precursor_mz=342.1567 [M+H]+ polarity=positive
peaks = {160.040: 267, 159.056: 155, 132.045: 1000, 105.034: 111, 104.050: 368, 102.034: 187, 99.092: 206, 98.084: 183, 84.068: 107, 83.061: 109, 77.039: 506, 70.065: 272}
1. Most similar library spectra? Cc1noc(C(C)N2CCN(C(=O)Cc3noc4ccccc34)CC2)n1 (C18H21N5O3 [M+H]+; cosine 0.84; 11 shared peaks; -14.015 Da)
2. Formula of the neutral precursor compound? C17H19N5O3
3. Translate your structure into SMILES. Cc1nc(CN2CCN(C(=O)Cc3noc4ccccc34)CC2)no1
4. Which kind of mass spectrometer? Bruker timsTOF Pro 2
5. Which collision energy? 60 eV
6. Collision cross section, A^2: 177.3
